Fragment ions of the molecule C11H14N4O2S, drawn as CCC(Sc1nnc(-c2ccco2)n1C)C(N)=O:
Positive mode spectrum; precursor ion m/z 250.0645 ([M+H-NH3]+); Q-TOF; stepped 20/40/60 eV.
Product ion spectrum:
Faint (<5%): [73.011 [C3H5S+]; 81.033; 81.045; 93.021; 109.039; 149.072; 150.065 [C7H8N3O+]; 177.068; 180.024 [C7H6N3OS+]]
Moderate (5-30%): [94.029; 108.045; 181.032; 182.039 [C7H8N3OS+]]
Intense (>30%): [222.071 [C10H12N3OS+]; 250.065 [C11H12N3O2S+]]
Collision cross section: 148.4
